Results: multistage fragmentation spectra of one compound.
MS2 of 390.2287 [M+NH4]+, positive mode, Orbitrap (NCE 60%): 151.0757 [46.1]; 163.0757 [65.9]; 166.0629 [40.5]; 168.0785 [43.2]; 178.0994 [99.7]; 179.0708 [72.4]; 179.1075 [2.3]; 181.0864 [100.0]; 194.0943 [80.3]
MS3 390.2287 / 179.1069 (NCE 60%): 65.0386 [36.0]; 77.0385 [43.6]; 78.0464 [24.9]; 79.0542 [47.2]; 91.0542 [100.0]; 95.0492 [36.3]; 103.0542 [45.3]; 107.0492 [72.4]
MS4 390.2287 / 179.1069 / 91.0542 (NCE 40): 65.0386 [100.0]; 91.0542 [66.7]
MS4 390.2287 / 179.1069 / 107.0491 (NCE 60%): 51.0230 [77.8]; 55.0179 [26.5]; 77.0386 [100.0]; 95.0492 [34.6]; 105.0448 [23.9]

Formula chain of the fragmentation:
C22H32NO5+, minus C11H17NO3 gives C11H15O2+, minus C4H8O2 gives C7H7+
C22H32NO5+, minus C11H17NO3 gives C11H15O2+, minus C4H8O gives C7H7O+
Formula: C22H28O5
Smiles: C=CCc1ccc(OC(C)Cc2cc(OC)c(OC)c(OC)c2)c(OC)c1
